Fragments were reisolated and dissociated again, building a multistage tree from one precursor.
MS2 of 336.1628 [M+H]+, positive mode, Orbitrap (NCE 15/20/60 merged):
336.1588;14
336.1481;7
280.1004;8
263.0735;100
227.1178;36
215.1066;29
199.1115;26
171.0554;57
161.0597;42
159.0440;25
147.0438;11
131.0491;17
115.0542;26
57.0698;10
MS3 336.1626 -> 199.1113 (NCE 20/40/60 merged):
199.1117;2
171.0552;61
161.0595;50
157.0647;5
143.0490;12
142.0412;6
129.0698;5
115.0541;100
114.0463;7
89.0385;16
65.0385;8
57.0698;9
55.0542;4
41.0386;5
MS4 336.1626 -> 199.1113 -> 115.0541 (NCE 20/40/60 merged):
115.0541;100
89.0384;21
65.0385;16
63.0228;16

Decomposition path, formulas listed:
C18H26NO3S+ -(C4H11NO2S)-> C14H15O+ -(C5H8O)-> C9H7+
formula	C18H25NO3S
smiles	O=S(=O)(NCC(C)C)c1ccc2cc(OCCCC)ccc2c1
